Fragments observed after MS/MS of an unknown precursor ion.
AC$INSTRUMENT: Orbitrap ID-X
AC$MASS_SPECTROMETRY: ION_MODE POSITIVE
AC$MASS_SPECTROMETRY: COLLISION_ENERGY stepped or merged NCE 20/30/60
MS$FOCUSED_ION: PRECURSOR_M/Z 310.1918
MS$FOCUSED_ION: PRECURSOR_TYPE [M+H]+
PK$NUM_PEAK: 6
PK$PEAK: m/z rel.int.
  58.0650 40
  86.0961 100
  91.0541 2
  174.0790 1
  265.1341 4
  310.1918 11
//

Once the [M+H]+ adduct is accounted for, M = 310.1918 - 1.0073 = 309.1845 Da.
Candidates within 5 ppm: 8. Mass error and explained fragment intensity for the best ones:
C19H23N3O +1.3 ppm, 100%
C16H24FN3O2 -2.4 ppm, 100%
C17H28NO2P -4.0 ppm, 99%
C18H28ClNO -4.6 ppm, 99%
Fragment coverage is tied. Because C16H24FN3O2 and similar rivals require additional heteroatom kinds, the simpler C19H23N3O is chosen (+1.3 ppm; RDBE 10).
Observed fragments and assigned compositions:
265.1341 C17H17N2O+, loss of dimethylamine or ethylamine (C2H7N)
86.0961 C5H12N+, loss of C14H12N2O
58.0650 C3H8N+, loss of C16H16N2O; dimethyliminium
Here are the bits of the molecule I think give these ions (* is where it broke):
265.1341 *CCCOc1nn(Cc2ccccc2)c2ccccc12
86.0961 *CCCN(C)C
58.0650 *CN(C)C
Answer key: Benzydamine (C19H23N3O); SMILES CN(C)CCCOc1nn(Cc2ccccc2)c2ccccc12
Class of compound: Organoheterocyclic compounds > Benzopyrazoles > Indazoles
